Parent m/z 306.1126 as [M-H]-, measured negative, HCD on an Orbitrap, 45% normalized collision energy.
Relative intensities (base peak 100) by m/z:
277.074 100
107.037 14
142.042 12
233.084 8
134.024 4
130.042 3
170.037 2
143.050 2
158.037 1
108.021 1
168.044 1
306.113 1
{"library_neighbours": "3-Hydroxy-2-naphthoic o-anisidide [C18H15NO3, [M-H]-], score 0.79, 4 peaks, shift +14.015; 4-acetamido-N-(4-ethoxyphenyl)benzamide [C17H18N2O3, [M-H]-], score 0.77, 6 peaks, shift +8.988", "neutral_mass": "307.1208", "formula": "C19H17NO3", "smiles": "CCOc1ccc(NC(=O)c2cc3ccccc3cc2O)cc1"}
